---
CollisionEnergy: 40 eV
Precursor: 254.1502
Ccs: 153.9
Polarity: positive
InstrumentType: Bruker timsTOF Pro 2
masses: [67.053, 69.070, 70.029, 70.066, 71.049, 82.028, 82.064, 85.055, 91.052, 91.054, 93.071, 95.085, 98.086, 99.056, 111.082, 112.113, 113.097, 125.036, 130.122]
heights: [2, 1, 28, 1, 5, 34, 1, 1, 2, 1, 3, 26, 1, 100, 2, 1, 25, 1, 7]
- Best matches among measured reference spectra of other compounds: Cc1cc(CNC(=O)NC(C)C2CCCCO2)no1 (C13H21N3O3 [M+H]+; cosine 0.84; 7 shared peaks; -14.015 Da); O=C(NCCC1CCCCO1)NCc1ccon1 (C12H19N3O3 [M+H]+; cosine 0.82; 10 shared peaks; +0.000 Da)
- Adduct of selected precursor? [M+H]+
- What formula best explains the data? C12H19N3O3
- What's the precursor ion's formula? C12H20N3O3+
- Major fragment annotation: 113.097 C7H13O+, 99.056 C4H7N2O+, 95.085 C7H11+, 82.028 C4H4NO+, 70.029 C3H4NO+
- What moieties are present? urea
- Structure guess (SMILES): CC(NC(=O)NCc1ccon1)C1CCCCO1
